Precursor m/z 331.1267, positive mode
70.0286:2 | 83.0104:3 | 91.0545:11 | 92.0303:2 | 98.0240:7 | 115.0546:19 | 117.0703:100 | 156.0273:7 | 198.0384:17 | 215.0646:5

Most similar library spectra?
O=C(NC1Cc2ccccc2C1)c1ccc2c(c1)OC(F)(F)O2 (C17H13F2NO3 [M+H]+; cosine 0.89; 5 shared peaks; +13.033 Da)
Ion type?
[M+H]+
MONOISOTOPIC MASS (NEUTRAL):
330.1191
Which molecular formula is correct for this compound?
C15H17F3N2O3
Can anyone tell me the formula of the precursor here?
C15H18F3N2O3+
Fragment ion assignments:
198.0384 C6H7F3NO3+; 117.0703 C9H9+; 115.0546 C9H7+
Predicted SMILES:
O=C(CCNC(=O)OCC(F)(F)F)NC1CCc2ccccc21
Compound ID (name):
2,2,2-trifluoroethyl N-{2-[(2,3-dihydro-1H-inden-1-yl)carbamoyl]ethyl}carbamate
Instrument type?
Bruker timsTOF Pro 2
Which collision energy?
stepped 20/40/60 eV
CCS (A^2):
177.2
